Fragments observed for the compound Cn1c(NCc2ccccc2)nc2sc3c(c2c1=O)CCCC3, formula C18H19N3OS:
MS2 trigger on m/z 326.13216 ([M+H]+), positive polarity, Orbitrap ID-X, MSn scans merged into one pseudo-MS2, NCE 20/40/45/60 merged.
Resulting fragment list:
Tall [30-100%]: 65.03848 91.05406 326.13222
Medium [5-30%]: 63.02284 207.04615 234.06967 235.07743
Short [0-5%]: 51.02291 96.00271 151.00856 164.02763 219.05865 220.05399
